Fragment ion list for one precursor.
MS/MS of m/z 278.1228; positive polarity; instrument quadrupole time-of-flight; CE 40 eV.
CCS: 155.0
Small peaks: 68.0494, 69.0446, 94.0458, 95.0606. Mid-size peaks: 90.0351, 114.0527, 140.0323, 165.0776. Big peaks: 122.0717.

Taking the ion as [M+H]+, the neutral mass is 278.1228 - 1.0073 = 277.1155 Da.
Formula: C10H14F3N5O, +1.7 ppm, RDBE 5 (one of 16 candidates at 10 ppm).
Formulas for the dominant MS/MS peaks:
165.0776 C7H9N4O+, loss of C3H6F3N
140.0323 C4H5F3NO+, loss of C6H10N4
122.0717 C6H8N3+, loss of C4H7F3N2O
114.0527 C3H7F3N+, loss of C7H8N4O
Structural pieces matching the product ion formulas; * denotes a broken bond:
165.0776 *C(=O)NC1CCCn2ncnc21
140.0323 *C(=O)N(C)CC(F)(F)F
122.0717 *C1CCCn2ncnc21
114.0527 *N(C)CC(F)(F)F
Note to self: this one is CN(CC(F)(F)F)C(=O)NC1CCCn2ncnc21, C10H14F3N5O.
